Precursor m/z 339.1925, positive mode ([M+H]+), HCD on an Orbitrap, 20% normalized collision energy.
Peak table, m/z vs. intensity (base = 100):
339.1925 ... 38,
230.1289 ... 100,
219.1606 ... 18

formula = C18H22N6O
precursor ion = C18H23N6O+
smiles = N#Cc1ccnc(OCC2CCCN(Cc3nnc4n3CCC4)C2)c1
